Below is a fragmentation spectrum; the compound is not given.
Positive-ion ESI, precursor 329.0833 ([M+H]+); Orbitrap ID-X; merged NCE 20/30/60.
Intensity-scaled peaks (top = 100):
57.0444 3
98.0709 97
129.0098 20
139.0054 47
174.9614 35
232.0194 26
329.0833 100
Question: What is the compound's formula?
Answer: C13H17ClN4O2S
Question: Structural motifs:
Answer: sulfonamide, benzene ring, aryl chloride
Question: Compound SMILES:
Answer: Cc1nc(C)n(C(C)CNS(=O)(=O)c2ccc(Cl)cc2)n1
